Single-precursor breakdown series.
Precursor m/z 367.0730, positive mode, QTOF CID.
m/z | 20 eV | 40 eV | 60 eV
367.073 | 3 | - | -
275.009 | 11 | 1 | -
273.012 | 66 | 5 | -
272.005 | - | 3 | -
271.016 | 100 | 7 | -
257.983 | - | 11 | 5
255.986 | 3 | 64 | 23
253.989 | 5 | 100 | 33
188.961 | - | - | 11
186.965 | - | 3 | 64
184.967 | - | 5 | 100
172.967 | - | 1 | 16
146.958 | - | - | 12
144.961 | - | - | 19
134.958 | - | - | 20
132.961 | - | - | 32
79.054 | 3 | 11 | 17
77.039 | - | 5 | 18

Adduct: [M+H]+
Fragments: 271.016 C10H9Cl2N4O+, 253.989 C10H6Cl2N3O+, 144.961 C6H3Cl2+, 79.054 C6H7+, 77.039 C6H5+
Formula: C16H16Cl2N4O2
Smiles: Cc1nc(C(=O)NC2C=CC(CO)C2)nn1-c1c(Cl)cccc1Cl
